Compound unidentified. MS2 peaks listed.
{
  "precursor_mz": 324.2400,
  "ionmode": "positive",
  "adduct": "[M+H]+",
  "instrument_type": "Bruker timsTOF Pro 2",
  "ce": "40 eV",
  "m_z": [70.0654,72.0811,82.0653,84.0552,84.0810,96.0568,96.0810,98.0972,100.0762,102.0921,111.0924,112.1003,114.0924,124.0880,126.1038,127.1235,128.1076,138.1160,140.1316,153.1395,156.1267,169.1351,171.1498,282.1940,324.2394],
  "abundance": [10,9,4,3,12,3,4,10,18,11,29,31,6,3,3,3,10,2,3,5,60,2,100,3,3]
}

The [M+H]+ assignment implies a neutral mass of 324.2400 - 1.0073 = 323.2327 Da.
Searched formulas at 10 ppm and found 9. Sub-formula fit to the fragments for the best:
C13H30FN5O3 -1.7 ppm, 83%
C16H29N5O2 +1.9 ppm, 97%
C14H34N3O3P -3.3 ppm, 83%
Consensus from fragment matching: C16H29N5O2 (+1.9 ppm error, RDBE 5).
Taking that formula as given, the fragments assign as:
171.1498 C9H19N2O+, loss of C7H11N3O
128.1076 C7H14NO+, loss of C9H16N4O
112.1003 C6H12N2+, loss of C10H18N3O2
111.0924 C6H11N2+, loss of C10H19N3O2
102.0921 C5H12NO+, loss of C11H18N4O
100.0762 C5H10NO+, loss of C11H20N4O
98.0972 C6H12N+, loss of C10H18N4O2
84.0810 C5H10N+, loss of C11H20N4O2
70.0654 C4H8N+, loss of C12H22N4O2
We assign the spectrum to 2-[4-(2-hydroxypropyl)-3-methylpiperazin-1-yl]-N-[1-(propan-2-yl)-1H-pyrazol-5-yl]acetamide, formula C16H29N5O2, SMILES CC(O)CN1CCN(CC(=O)Nc2ccnn2C(C)C)CC1C.
